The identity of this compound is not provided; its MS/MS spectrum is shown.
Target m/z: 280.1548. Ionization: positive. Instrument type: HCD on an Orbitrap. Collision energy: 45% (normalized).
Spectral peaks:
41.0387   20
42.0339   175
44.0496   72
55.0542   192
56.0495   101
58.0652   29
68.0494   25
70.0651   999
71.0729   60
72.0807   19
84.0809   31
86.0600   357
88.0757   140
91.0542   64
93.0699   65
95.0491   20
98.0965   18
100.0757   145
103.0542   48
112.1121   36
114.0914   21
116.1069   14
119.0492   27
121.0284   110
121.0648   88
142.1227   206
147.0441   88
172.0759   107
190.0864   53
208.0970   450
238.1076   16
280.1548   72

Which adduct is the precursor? [M+H]+
Propose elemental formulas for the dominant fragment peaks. 208.0970 C11H14NO3+; 86.0600 C4H8NO+; 70.0651 C4H8N+
What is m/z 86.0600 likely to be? C4H8NO+
Characteristic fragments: 100.0757 = methylene-morpholinium
MolecularFormula: C15H21NO4
Which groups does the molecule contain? carboxylic acid, tertiary amine, benzene ring, morpholine
Which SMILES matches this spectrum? CCC1COCCN1CCOc1cccc(C(=O)O)c1
